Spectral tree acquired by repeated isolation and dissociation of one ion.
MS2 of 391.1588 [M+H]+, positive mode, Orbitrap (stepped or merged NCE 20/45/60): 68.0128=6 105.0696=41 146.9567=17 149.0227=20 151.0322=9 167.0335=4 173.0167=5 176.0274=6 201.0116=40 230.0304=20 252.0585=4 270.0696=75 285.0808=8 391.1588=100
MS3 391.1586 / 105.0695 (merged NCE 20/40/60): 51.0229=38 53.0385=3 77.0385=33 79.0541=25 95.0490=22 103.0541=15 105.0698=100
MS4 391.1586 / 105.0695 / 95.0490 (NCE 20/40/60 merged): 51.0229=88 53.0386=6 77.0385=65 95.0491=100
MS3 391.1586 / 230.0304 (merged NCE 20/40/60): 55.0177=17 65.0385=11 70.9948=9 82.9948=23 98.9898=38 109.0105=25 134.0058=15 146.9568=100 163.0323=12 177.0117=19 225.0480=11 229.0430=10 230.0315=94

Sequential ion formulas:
C22H23N4OS+, minus C14H14N4OS gives C8H9+
Formula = C22H22N4OS
Smiles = c1(CCN=Cc2c(CCC)[nH]n(-c3nc4ccccc4s3)c2=O)ccccc1
